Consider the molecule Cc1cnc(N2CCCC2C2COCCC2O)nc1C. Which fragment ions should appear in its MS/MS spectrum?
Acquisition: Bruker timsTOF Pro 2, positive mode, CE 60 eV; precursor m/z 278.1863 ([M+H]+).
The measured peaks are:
5 to 30%: 148.088 [C8H10N3+], 160.088 [C9H10N3+]. over 30%: 80.050 [C5H6N+], 107.061 [C6H7N2+], 136.087 [C7H10N3+], 161.095, 174.103 [C10H12N3+], 176.119 [C10H14N3+].
Collision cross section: 164.4
